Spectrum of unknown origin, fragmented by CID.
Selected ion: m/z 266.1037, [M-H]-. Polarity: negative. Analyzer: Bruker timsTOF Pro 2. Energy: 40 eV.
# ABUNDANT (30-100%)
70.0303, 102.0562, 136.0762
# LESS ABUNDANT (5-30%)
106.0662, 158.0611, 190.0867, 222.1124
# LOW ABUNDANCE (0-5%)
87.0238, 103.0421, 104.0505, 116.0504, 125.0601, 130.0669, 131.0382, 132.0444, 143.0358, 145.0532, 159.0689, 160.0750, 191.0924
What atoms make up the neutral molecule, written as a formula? C13H17NO5. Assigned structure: COCc1cc(NC(=O)C(C)OC)cc(C(=O)O)c1.
